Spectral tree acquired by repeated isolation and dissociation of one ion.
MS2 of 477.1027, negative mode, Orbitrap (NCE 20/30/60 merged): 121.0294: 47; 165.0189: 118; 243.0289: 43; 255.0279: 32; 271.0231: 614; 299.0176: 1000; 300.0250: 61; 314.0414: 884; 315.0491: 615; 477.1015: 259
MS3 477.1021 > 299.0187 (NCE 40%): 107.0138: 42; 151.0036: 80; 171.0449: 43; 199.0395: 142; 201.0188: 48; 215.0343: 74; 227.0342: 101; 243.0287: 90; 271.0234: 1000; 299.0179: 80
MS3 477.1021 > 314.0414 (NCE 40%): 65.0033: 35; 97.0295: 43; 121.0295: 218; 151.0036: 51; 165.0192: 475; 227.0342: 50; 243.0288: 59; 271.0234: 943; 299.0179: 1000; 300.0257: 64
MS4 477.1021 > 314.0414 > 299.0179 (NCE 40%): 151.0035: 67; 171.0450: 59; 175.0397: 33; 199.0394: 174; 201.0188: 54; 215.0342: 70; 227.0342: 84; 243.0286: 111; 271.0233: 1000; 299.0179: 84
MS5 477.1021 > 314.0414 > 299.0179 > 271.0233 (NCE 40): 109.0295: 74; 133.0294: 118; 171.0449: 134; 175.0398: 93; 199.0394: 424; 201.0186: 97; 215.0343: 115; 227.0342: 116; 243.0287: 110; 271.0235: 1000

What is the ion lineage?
C22H21O12- -(C7H14O5)-> C15H7O7-
C22H21O12- -(C6H11O5)-> C16H10O7- -(CH3)-> C15H7O7- -(CO)-> C14H7O6-
Adduct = [M-H]-
Formula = C22H22O12
Class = Flavonoids / Flavonoid glycosides
Smiles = COc1cc(O)c2c(=O)c(OC3OC(CO)C(O)C(O)C3O)c(-c3ccc(O)c(O)c3)oc2c1
Name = Rhamnetin 3-O-
Reported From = Oxytropis strobilacea, Oxytropis racemosa
